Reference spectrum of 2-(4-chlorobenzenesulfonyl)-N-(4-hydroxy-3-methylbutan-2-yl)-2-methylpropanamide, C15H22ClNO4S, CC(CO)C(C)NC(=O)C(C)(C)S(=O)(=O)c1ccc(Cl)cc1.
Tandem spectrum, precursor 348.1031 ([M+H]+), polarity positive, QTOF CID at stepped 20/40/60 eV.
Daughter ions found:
strong (>30%): 155.1312 [C9H17NO+] 158.9677 [C6H4ClOS+] 262.0310 [C10H13ClNO3S+] 330.0932 [C15H21ClNO3S+]
medium (5-30%): 130.9725 [C5H4ClS+] 140.1076 [C8H14NO+] 144.1392 [C8H18NO+] 153.0473 154.1229 [C9H16NO+] 173.1415 [C9H19NO2+] 245.0040 [C10H10ClO3S+] 348.1039 [C15H23ClNO4S+]
